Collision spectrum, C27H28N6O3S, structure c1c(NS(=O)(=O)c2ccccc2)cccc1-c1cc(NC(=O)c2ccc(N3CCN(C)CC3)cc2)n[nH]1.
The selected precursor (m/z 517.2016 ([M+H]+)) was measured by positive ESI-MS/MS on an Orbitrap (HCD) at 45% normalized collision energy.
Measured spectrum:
58.065  7, 120.080  6, 177.139  24, 203.118  100
